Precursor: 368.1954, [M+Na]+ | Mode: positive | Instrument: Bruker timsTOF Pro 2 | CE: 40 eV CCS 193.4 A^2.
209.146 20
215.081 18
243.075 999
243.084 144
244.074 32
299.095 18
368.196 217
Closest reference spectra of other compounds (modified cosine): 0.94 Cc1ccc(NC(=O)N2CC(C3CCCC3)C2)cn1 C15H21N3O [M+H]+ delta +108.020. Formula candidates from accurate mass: C16H28FN3O4 (-0.6 ppm), C19H27N3O3 (+2.7 ppm), C19H27F4N (-5.2 ppm), C13H28N7O2P (+5.7 ppm); 27 CHNOPSFCl formulas within 10 ppm. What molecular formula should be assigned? C19H27N3O3. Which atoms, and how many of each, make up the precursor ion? C19H27N3NaO3+. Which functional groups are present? amide, methoxy, urea, benzene ring, piperidine. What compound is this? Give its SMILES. COCC(=O)Nc1cccc(CNC(=O)N2CCCC3CCCC32)c1.
